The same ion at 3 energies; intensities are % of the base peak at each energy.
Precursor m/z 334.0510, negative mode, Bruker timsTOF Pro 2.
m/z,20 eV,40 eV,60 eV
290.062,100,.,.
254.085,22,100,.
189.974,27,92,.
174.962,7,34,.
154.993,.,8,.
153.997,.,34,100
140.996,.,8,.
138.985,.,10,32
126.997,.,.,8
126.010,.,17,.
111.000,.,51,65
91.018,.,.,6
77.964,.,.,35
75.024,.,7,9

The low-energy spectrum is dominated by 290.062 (C12H17ClNO3S-), the high-energy spectrum by 153.997 (C6H4NO2S-).
1. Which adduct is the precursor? [M-H]-
2. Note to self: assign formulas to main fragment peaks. 290.062 C12H17ClNO3S-, 254.085 C12H16NO3S-, 189.974 C6H5ClNO2S-, 174.962 C6H4ClO2S-, 153.997 C6H4NO2S-, 138.985 C6H3O2S-, 111.000 C6H4Cl-, 77.964 NO2S-
3. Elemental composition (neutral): C13H18ClNO5S
4. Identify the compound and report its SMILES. OC(=O)c1ccc(S(=O)(=O)NCC(C)(O)C(C)C)cc1Cl
5. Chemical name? 2-chloro-4-[(2-hydroxy-2,3-dimethylbutyl)sulfamoyl]benzoic acid
